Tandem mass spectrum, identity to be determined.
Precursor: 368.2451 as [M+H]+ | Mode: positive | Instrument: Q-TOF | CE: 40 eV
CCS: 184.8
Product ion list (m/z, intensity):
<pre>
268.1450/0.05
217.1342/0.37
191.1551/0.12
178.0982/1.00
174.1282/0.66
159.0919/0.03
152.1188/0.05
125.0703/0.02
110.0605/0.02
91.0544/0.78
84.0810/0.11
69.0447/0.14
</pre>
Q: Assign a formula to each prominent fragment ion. 217.1342 C13H17N2O+, 178.0982 C9H12N3O+, 174.1282 C12H16N+, 91.0544 C7H7+, 69.0447 C3H5N2+
m/z 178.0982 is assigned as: C9H12N3O+
Candidate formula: C21H29N5O
Does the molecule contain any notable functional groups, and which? tertiary amine, urea, benzene ring, piperidine, imidazole
Top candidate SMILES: O=C(NC1CCCN(Cc2ccccc2)C1)NC1CCCC1n1ccnc1
